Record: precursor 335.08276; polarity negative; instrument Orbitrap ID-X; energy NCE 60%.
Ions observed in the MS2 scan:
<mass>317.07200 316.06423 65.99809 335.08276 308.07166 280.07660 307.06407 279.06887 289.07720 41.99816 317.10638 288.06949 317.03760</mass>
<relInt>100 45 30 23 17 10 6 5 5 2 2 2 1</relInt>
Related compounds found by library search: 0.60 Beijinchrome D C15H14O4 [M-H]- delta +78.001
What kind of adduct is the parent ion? [M-H]-
Which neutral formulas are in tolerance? C22H12N2O2 (+0.5 ppm), C9H11F3N8O3 (-1.7 ppm), C12H23Cl2FO5 (-1.8 ppm), C11H23ClF2N2OS2 (-2.4 ppm), C11H20ClF3N2O2S (+4.2 ppm); 52 CHNOPSFCl formulas within 5 ppm
Determine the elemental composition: C22H12N2O2
Anyone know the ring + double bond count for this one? 18
Predicted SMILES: N#Cc1cc2ccccc2c(-c2c(O)c(C#N)cc3ccccc23)c1O
